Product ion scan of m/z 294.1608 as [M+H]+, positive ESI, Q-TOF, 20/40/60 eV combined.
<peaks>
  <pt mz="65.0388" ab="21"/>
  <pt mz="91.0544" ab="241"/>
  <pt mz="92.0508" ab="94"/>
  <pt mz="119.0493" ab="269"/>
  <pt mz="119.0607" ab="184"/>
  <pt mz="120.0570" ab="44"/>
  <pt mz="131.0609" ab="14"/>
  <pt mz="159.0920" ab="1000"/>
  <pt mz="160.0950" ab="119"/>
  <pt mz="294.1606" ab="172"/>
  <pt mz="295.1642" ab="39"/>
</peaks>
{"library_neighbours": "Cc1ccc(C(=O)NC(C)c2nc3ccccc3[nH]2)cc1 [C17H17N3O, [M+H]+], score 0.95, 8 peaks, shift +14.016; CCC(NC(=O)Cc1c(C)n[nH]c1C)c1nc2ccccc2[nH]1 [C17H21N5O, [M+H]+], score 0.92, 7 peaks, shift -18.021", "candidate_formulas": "C18H19N3O (+2.4 ppm), C10H23N5O3S (+4.6 ppm), C13H25FNO3P (-7.1 ppm); 16 CHNOPSFCl formulas within 10 ppm", "formula": "C18H19N3O", "rdbe": "11", "smiles": "Cc1ccccc1C(=O)NC(C)(C)c1nc2ccccc2[nH]1", "name": "N-[2-(1H-1,3-benzodiazol-2-yl)propan-2-yl]-2-methylbenzamide"}
